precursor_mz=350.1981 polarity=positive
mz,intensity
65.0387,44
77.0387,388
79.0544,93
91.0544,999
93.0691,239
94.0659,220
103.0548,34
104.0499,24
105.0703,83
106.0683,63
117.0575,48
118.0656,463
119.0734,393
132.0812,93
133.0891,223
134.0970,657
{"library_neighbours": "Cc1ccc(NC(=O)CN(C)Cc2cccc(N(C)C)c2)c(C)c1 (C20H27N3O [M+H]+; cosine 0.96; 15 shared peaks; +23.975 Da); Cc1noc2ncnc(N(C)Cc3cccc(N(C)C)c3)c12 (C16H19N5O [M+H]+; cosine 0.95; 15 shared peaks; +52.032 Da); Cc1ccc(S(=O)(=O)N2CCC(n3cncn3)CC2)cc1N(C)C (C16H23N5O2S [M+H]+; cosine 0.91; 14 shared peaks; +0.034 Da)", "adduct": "[M+H]+", "neutral_mass": "349.1903", "candidate_formulas": "C20H23N5O (+1.6 ppm), C16H31NO5S (-4.2 ppm), C15H29FN3O3P (-6.4 ppm), C12H24FN7O4 (+9.9 ppm); 30 CHNOPSFCl formulas within 10 ppm", "formula": "C20H23N5O", "groups": "aniline nitrogen, urea, benzene ring, pyrazole", "smiles": "CN(C)c1cccc(CNC(=O)Nc2nn(C)cc2-c2ccccc2)c1", "instrument": "Bruker timsTOF Pro 2", "collision_energy": "60 eV", "ccs": "182.3"}
